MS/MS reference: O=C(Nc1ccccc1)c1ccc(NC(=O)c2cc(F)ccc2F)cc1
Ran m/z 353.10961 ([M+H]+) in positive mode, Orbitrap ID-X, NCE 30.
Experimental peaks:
120.04430  2 <C7H6NO+> / 121.02834  20 / 141.01520  3 <C7H3F2O+> / 234.07269  9 <C13H10F2NO+> / 260.05185  100 <C14H8F2NO2+> / 353.10938  7 <C20H15F2N2O2+>
